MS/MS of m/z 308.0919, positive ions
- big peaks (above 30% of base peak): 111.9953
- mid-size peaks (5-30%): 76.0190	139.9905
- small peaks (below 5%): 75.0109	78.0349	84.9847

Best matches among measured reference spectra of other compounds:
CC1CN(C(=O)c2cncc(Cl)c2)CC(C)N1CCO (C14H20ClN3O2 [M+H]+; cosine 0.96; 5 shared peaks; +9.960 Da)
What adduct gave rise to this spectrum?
[M+H]+
What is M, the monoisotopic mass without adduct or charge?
307.0836
What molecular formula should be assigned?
C13H14ClN5O2
Proposed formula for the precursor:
C13H15ClN5O2+
Q: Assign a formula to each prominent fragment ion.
139.9905 C6H3ClNO+, 111.9953 C5H3ClN+, 76.0190 C5H2N+
Structure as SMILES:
O=C(c1cncc(Cl)c1)N1CCCCC1c1nc(=O)[nH][nH]1
MS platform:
Bruker timsTOF Pro 2
Collision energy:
60 eV
CCS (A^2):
176.7
